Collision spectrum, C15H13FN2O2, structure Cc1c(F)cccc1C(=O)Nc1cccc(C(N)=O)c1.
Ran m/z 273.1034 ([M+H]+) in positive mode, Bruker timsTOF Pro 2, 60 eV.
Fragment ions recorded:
large, > 30 %: 109.045 [C7H6F+],83.029 | medium, 5–30 %: 137.040 [C8H6FO+] | small, ≤ 5 %: 89.038 [C7H5+]
CCS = 169.5
